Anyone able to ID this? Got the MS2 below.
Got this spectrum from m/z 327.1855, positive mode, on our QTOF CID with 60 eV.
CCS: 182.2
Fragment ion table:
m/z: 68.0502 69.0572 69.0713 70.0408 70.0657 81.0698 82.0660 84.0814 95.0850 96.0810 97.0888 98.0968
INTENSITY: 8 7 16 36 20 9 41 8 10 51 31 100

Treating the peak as [M+H]+ leaves a neutral of 327.1855 - 1.0073 = 326.1782 Da.
29 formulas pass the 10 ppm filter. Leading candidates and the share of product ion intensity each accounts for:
C13H20F2N8 +1.0 ppm, 100%
C15H26N4O2S +1.8 ppm, 100%
C10H21F3N8O -2.5 ppm, 100%
C20H23FN2O -3.7 ppm, 100%
C10H27ClN8S +4.4 ppm, 100%
C13H20F2N8 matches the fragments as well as C15H26N4O2S; still, the formula is C15H26N4O2S (+1.8 ppm, RDBE 5).
My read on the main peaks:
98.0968 C6H12N+, loss of C9H15N3O2S
97.0888 C6H11N+, loss of C9H16N3O2S
96.0810 C6H10N+, loss of C9H17N3O2S
82.0660 C5H8N+, loss of C10H19N3O2S
70.0408 C2H4N3+, loss of C13H23NO2S
Matched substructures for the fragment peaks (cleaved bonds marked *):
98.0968 *CC1CCCN(*)C1
97.0888 *CC1CCCN(*)C1
96.0810 *CC1CCCN(*)C1
82.0660 *C1CCCN(*)C1
These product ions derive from O=S(=O)(CCC1CCCC1)N1CCCC(Cn2cncn2)C1, molecular formula C15H26N4O2S.
